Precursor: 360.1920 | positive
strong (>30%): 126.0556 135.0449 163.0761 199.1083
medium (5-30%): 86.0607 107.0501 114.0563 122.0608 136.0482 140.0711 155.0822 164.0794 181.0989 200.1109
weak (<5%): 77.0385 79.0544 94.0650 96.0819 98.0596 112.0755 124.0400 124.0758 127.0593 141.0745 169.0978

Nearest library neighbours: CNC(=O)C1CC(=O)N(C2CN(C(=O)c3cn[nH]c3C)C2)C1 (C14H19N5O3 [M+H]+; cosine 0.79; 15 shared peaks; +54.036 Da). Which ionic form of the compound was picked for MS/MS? [M+H]+. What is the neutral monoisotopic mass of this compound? 359.1845. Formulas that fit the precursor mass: C19H25N3O4 (+0.6 ppm), C22H24F3N (-3.8 ppm), C19H28ClF2NO (+5.5 ppm), C15H29N5OS2 (+9.4 ppm); 49 CHNOPSFCl formulas within 10 ppm. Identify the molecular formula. C19H25N3O4. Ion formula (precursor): C19H26N3O4+. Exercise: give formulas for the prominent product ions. 163.0761 C10H11O2+; 140.0711 C7H10NO2+; 135.0449 C8H7O2+; 126.0556 C6H8NO2+; 122.0608 C7H8NO+. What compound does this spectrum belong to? 1-[1-(4-ethoxy-3-methylbenzoyl)azetidin-3-yl]-N-methyl-5-oxopyrrolidine-3-carboxamide. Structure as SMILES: CCOc1ccc(C(=O)N2CC(N3CC(C(=O)NC)CC3=O)C2)cc1C. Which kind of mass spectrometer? Bruker timsTOF Pro 2. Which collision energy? 40 eV. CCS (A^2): 191.7.
